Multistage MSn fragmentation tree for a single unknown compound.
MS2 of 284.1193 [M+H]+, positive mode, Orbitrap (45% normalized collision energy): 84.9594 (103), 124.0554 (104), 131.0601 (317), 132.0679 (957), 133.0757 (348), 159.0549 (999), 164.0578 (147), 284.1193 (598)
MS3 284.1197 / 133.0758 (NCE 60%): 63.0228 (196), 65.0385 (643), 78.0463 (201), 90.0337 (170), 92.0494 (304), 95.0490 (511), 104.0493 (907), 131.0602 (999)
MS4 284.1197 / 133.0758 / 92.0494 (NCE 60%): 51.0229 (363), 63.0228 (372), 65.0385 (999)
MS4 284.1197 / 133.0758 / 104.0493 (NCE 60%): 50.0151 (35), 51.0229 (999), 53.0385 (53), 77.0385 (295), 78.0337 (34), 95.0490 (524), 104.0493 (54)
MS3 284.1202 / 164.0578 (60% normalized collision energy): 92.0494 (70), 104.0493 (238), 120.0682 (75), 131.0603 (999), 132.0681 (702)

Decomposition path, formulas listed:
C16H15FN3O+, minus C8H6FNO gives C8H9N2+, minus C2H3N gives C6H6N+
C16H15FN3O+, minus C8H6FNO gives C8H9N2+, minus CH3N gives C7H6N+
From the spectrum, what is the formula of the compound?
C16H14FN3O
Tentative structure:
Cc1ccc(F)cc1NC(=O)c1ccc2c(c1)ncn2C
